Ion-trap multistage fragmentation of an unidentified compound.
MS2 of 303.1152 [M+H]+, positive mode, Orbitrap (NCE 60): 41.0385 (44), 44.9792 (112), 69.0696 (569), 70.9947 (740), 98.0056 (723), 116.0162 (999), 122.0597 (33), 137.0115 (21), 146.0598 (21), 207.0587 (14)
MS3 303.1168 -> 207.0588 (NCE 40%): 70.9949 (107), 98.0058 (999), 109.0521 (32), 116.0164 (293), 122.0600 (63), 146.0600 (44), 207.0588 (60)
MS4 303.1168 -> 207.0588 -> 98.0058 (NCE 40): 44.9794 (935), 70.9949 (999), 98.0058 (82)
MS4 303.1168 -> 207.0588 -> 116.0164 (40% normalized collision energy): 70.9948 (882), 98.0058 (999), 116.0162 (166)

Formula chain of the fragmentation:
C16H19N2O2S+ -(C6H8O)-> C10H11N2OS+ -(C6H7NO)-> C4H4NS+
C16H19N2O2S+ -(C6H8O)-> C10H11N2OS+ -(C6H5N)-> C4H6NOS+
{"formula": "C16H18N2O2S", "smiles": "O=C(Nc1cccc(OCc2cscn2)c1)C1CCCC1"}
